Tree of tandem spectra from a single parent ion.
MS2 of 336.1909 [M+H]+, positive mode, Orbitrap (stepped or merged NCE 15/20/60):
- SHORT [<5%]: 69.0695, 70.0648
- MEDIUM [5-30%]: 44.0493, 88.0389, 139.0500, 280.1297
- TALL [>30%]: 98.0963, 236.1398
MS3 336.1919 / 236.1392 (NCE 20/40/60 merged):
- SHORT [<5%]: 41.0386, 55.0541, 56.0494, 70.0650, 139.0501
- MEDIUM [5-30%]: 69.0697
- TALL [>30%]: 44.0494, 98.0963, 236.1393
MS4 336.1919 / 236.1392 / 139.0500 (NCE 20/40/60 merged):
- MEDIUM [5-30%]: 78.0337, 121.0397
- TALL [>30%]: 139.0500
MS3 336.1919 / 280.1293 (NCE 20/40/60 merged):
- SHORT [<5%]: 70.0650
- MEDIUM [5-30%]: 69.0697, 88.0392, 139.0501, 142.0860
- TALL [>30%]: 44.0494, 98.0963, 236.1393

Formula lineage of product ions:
C17H26N3O4+, minus C5H8O2 gives C12H18N3O2+, minus C6H11N gives C6H7N2O2+
C17H26N3O4+, minus C4H8 gives C13H18N3O4+
{"formula": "C17H25N3O4", "smiles": "CC(C)(C)OC(=O)N1CCCC(COc2cc(C(N)=O)ccn2)C1"}
